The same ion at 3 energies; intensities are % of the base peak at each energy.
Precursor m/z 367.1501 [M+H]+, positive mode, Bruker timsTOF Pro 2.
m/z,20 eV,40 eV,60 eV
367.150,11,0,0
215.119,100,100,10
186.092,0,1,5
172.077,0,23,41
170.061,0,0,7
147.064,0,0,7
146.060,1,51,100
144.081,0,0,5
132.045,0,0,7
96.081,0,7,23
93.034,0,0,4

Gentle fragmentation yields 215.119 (C13H15N2O+) as the main ion, while stronger fragmentation makes 146.060 (C9H8NO+) the main ion.
{"fragments": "215.119 C13H15N2O+; 172.077 C11H10NO+; 146.060 C9H8NO+; 96.081 C6H10N+", "formula": "C16H17F3N6O", "smiles": "FC(F)(F)Cn1nnnc1CN1CCCC(c2nc3ccccc3o2)C1", "name": "2-(1-{[1-(2,2,2-trifluoroethyl)-1H-1,2,3,4-tetrazol-5-yl]methyl}piperidin-3-yl)-1,3-benzoxazole"}
